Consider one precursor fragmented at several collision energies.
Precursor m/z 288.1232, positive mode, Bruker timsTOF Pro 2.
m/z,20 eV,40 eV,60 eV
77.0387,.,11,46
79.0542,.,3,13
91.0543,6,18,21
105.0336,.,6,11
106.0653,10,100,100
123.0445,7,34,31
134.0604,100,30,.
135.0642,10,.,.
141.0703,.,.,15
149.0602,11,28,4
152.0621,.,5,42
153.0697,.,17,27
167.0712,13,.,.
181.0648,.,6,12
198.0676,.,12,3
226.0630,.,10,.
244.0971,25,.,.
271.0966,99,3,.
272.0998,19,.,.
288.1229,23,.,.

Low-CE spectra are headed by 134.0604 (C8H8NO+); high-CE spectra are headed by 106.0653 (C7H8N+).
Question: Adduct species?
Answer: [M+H]+
Question: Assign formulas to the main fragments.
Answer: 271.0966 C16H15O4+, 244.0971 C14H14NO3+, 226.0630 C14H10O3+, 198.0676 C13H10O2+, 181.0648 C13H9O+, 167.0712 C9H11O3+, 153.0697 C12H9+, 152.0621 C12H8+
Question: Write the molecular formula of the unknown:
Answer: C16H17NO4
Question: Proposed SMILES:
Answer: C(N)(=O)c1ccc(COc2ccccc2OCCO)cc1
